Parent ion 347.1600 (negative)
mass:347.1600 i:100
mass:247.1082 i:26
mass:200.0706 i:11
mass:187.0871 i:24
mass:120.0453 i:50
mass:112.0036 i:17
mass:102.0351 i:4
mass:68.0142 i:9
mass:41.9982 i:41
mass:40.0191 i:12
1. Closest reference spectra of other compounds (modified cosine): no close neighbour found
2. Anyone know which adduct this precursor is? [M-H]-
3. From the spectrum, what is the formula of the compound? C18H24N2O5
4. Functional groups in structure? ester, amide, methoxy, carbamate, benzene ring, pyrrolidine
5. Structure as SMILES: COC(=O)C1CC(NC(=O)c2ccccc2)CN1C(=O)OC(C)(C)C
6. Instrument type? Orbitrap ID-X, MSn scans merged into one pseudo-MS2
7. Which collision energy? NCE 20/40/45/60 merged
